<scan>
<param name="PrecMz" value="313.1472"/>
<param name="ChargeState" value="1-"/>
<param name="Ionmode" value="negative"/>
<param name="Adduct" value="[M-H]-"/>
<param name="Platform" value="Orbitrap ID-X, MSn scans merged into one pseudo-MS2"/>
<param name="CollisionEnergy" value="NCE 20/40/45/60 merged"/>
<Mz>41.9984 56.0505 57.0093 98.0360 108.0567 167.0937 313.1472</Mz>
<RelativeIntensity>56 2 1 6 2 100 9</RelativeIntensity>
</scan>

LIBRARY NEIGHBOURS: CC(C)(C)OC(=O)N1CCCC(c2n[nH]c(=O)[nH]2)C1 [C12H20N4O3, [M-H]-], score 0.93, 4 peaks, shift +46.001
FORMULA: C14H20F2N4O2
PRECURSOR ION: C14H19F2N4O2-
SMILES: O=C(C1CCC(F)(F)CC1)N1CCCC(c2nc(=O)[nH][nH]2)C1
